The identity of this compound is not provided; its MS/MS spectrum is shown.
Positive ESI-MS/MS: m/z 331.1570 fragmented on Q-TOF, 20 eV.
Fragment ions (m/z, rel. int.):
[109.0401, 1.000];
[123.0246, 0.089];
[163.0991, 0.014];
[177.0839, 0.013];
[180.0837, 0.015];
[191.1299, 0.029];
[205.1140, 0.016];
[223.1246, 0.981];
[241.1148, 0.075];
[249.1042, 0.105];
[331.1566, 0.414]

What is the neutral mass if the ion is [M+H]+? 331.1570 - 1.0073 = 330.1497 Da.
50 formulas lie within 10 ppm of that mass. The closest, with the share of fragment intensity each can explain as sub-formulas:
C17H19FN4O2 +1.6 ppm, 100%
C14H20F2N4O3 -1.9 ppm, 100%
C10H16F2N10O +6.2 ppm, 100%
C17H19FN4O2 and C14H20F2N4O3 explain the fragments about equally well. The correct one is C17H19FN4O2 (+1.6 ppm, RDBE 10).
Assigned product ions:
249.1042 C13H14FN2O2+, loss of C4H6N2
223.1246 C12H16FN2O+, loss of C5H4N2O
123.0246 C7H4FO+, loss of C10H16N4O
109.0401 C5H5N2O+, loss of C12H15FN2O
For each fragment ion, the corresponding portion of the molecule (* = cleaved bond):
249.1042 *C(=O)N1CCCN(C(=O)c2ccc(F)cc2)CC1
223.1246 *N1CCCN(C(=O)c2ccc(F)cc2)CC1
123.0246 *C(=O)c1ccc(F)cc1
109.0401 *C(=O)c1cn[nH]c1C
Record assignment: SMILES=Cc1[nH]ncc1C(=O)N1CCCN(C(=O)c2ccc(F)cc2)CC1; formula=C17H19FN4O2
